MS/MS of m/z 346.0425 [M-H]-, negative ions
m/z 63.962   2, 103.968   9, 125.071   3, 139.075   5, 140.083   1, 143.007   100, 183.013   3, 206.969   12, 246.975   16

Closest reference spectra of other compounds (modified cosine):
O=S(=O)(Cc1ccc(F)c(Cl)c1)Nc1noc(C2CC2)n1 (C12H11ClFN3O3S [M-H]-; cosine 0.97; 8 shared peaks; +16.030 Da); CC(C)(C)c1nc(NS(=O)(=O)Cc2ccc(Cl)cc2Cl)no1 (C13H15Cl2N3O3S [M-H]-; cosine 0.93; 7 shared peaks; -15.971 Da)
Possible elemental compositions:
C13H15ClFN3O3S (-2.6 ppm), C11H9ClF3N7O (-3.3 ppm), C13H9F4N3O4 (-9.1 ppm); 108 CHNOPSFCl formulas within 10 ppm
Empirical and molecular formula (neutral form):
C13H15ClFN3O3S
Interpreted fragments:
206.969 C7H5ClFO2S-; 143.007 C7H5ClF-
Which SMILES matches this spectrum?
O=S(=O)(Cc1ccc(F)c(Cl)c1)Nc1noc(C(C)(C)C)n1
Instrument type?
Bruker timsTOF Pro 2
Collision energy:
40 eV
Collision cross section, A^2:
178.5
